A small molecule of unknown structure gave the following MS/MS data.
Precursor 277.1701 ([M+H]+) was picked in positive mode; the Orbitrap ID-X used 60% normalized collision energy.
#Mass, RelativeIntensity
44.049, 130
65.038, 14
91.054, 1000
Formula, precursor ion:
C19H21N2+
Major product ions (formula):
91.054 C7H7+; 44.049 C2H6N+
Interpret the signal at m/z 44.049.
C2H6N+
Which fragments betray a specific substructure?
91.054 = benzyl/tropylium
Give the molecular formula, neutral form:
C19H20N2
What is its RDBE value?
11
Assigned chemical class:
Indoles and derivatives / N-alkylindoles
Substructure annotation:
tertiary amine, benzene ring, indole
Exam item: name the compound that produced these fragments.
Mebhydrolin
SMILES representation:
n1(Cc2ccccc2)c2c(c3ccccc31)CN(C)CC2
